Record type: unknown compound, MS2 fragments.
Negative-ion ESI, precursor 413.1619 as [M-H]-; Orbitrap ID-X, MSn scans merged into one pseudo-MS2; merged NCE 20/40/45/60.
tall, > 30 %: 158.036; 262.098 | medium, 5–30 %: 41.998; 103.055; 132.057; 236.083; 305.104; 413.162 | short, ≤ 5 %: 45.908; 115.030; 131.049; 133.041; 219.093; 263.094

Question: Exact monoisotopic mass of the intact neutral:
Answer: 414.1692
Question: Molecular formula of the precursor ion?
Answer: C24H21N4O3-
Question: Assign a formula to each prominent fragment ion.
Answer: 305.104 C17H13N4O2-, 262.098 C16H12N3O-, 236.083 C14H10N3O-, 158.036 C8H4N3O-, 41.998 CNO-
Question: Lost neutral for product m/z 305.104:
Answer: C7H8O
Question: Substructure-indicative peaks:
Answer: 41.998 = cyanate
Question: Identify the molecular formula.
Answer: C24H22N4O3
Question: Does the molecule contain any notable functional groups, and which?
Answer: amide, carbamate, benzene ring, pyridine
Question: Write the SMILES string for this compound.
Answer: c1cc(C(=O)Nc2ccnc3[nH]ccc23)ccc1C(C)NC(=O)OCc1ccccc1
